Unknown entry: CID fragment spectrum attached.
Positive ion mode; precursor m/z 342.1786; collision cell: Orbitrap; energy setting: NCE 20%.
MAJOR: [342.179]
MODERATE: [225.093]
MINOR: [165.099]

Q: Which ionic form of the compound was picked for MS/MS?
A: [M+Na]+
Q: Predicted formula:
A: C17H25N3O3
Q: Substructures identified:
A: amide; methoxy; urea; benzene ring
Q: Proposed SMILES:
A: COCc1ccccc1CNC(=O)N1CCCN(C(C)=O)CC1
